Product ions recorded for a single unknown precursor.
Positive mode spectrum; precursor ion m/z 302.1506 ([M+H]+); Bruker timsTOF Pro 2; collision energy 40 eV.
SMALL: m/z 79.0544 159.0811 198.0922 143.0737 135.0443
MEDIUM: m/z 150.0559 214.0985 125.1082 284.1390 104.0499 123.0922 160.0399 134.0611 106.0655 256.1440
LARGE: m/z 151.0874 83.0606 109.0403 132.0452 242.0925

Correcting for [M+H]+, the parent compound comes out at 302.1506 - 1.0073 = 301.1433 Da.
30 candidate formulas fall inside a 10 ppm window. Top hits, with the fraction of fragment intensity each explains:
C16H19N3O3 +2.3 ppm, 100%
C10H20N7O2P +5.7 ppm, 98%
C9H16FN9O2 +7.4 ppm, 98%
Selected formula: C16H19N3O3 (error +2.3 ppm, RDBE 9).
Fragment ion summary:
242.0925 C13H12N3O2+, loss of C3H8O
151.0874 C8H11N2O+, loss of C8H9NO2
132.0452 C8H6NO+, loss of C8H14N2O2
109.0403 C5H5N2O+, loss of C11H15NO2
83.0606 C4H7N2+, loss of C12H13NO3
Likely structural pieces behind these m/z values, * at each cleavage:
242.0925 *C(=O)c1cc(NC(=O)c2cc(*)nn2C)ccc1C
151.0874 *C(=O)c1cc(C(C)C)nn1C
109.0403 *C(=O)c1cc(*)nn1C
83.0606 *c1cc(*)n(C)n1
Here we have 2-methyl-5-[1-methyl-3-(propan-2-yl)-1H-pyrazole-5-amido]benzoic acid, C16H19N3O3, whose SMILES is Cc1ccc(NC(=O)c2cc(C(C)C)nn2C)cc1C(=O)O.
